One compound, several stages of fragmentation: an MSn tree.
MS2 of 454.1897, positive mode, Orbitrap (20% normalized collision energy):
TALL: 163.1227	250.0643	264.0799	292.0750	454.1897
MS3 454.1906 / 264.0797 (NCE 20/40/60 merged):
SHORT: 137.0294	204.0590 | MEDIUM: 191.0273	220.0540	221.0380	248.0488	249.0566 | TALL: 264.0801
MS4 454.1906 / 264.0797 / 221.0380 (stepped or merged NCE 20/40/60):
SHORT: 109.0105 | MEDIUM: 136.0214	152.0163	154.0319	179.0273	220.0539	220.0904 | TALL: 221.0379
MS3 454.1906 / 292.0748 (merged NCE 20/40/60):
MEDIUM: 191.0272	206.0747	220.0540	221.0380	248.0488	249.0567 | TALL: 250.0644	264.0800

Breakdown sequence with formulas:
C23H28N5O3S+, minus C11H14N2O gives C12H14N3O2S+, minus C2H5N gives C10H9N2O2S+
C23H28N5O3S+, minus C10H14N2 gives C13H14N3O3S+
adduct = [M+H]+
formula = C23H27N5O3S
smiles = CCc1cnc2c(c1SCC(=O)N1CCN(c3ccccc3)CC1)c(=O)n(C)c(=O)n2C
